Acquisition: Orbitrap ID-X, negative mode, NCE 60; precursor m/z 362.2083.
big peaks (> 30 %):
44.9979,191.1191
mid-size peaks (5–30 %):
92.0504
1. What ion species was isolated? [M+HCOO]-
2. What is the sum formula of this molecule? C18H27N3O2
3. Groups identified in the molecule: amide, urea, benzene ring
4. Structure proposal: C(CCC)NC(=O)c1cccc(NC(=O)NC2CCCCC2)c1
5. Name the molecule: N-butyl-3-{[(cyclohexylamino)carbonyl]amino}benzamide
